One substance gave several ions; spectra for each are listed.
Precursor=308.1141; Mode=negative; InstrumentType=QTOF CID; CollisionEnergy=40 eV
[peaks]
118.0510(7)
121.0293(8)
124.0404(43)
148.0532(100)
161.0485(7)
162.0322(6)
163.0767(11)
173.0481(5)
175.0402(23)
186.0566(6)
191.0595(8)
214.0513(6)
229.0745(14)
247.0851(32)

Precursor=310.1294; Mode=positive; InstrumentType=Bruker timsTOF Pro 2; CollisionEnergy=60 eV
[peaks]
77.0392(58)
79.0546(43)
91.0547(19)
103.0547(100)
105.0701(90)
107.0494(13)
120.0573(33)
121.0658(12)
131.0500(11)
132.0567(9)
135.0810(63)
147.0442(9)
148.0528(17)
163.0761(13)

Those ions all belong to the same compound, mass 309.1214 from 308.1141 as [M-H]-, 309.1221 from 310.1294 as [M+H]+.
1. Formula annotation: C15H19NO6
2. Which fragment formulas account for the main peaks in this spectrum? from the [M-H]- precursor, 247.0851 C13H13NO4-; 175.0402 C10H7O3-; 163.0767 C10H11O2-; 148.0532 C9H8O2-; 124.0404 C6H6NO2-
3. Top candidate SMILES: COc1ccc2c(c1)CC(C(=O)NCC(C)(O)C(=O)O)CO2
